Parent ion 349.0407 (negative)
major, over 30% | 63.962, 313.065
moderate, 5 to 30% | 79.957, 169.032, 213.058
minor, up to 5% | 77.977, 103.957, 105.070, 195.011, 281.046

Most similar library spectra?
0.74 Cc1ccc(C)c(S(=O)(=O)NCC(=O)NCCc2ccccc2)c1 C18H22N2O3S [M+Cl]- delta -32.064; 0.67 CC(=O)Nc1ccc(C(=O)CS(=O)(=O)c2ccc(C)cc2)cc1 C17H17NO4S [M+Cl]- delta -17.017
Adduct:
[M+Cl]-
What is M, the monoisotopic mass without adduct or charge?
314.0725
Formula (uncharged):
C16H14N2O3S
Fragmentation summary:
169.032 C8H9O2S-; 79.957 O3S-; 63.962 O2S-
Assigned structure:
N#Cc1ccc(NC(=O)CS(=O)(=O)Cc2ccccc2)cc1
Name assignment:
2-(benzylsulfonyl)-N-(4-cyanophenyl)acetamide
MS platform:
Orbitrap ID-X
Collision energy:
merged NCE 15/20/60
